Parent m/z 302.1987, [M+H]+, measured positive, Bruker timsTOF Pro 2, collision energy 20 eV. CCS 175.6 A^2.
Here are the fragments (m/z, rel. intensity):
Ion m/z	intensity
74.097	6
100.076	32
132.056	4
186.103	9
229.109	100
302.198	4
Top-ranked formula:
C16H23N5O
2D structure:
CCN(CC)C(=O)NC1CCN(c2ccc(C#N)cn2)CC1
